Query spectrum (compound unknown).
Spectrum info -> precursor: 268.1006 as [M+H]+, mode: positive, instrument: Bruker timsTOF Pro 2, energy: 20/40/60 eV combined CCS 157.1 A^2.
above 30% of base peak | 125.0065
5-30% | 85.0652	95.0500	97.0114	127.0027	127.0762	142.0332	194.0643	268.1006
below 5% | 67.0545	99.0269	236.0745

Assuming [M+H]+, what neutral mass results? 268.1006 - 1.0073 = 267.0933 Da.
Taking C13H17NO3S from the 17 candidates at 10 ppm (+1.5 ppm error, RDBE 6).
Product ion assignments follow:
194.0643 C10H12NOS+, loss of C3H6O2
142.0332 C6H8NOS+, loss of C7H10O2
127.0762 C7H11O2+, loss of C6H7NOS
125.0065 C6H5OS+, loss of C7H13NO2
97.0114 C5H5S+, loss of C8H13NO3
95.0500 C6H7O+, loss of C7H11NO2S
85.0652 C5H9O+, loss of C8H9NO2S
67.0545 C5H7+, loss of C8H11NO3S
Suggested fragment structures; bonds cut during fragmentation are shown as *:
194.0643 *C(NC(=O)c1sccc1C)C1CC1
142.0332 *NC(=O)c1sccc1C
127.0762 *C(CC(=O)OC)C1CC1
125.0065 *C(=O)c1sccc1C
Hence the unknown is COC(=O)CC(NC(=O)c1sccc1C)C1CC1, corresponding to C13H17NO3S.
